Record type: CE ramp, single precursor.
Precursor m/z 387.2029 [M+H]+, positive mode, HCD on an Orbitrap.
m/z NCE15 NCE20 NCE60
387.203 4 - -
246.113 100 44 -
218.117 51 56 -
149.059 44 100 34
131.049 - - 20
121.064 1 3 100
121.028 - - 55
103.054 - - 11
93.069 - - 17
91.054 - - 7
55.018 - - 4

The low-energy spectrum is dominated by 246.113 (C14H16NO3+), the high-energy spectrum by 121.064 (C8H9O+).
- List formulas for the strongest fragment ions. 246.113 C14H16NO3+; 218.117 C13H16NO2+; 149.059 C9H9O2+; 131.049 C9H7O+; 121.064 C8H9O+; 121.028 C7H5O2+; 103.054 C8H7+; 93.069 C7H9+
- Which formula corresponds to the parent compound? C20H26N4O4
- Proposed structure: CCOc1ccccc1C(=O)N1CCCC1C(=O)Nc1cnn(CCOC)c1
